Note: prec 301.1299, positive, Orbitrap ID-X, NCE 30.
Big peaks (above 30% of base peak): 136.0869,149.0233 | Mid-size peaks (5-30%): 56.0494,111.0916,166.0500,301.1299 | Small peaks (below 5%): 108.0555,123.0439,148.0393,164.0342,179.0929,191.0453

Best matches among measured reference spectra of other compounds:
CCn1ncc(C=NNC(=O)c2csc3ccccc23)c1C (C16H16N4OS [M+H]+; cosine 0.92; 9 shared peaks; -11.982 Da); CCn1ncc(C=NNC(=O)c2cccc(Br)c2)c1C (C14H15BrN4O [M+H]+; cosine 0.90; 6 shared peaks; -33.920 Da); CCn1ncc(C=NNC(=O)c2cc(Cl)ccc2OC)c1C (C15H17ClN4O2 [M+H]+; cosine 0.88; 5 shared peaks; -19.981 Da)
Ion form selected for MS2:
[M+H]+
Which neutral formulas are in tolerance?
C15H16N4O3 (+1.3 ppm), C11H21FO8 (+1.9 ppm), C9H22Cl2N6O (-2.0 ppm), C14H21ClN2O3 (-4.8 ppm); 18 CHNOPSFCl formulas within 5 ppm
Give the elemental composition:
C15H16N4O3
Peak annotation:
149.0233 C8H5O3+; 136.0869 C7H10N3+; 111.0916 C6H11N2+
Which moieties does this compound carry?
amide; benzene ring; pyrazole
Which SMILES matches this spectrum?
CCn1cc(C=NNC(=O)c2ccc3c(c2)OCO3)c(C)n1
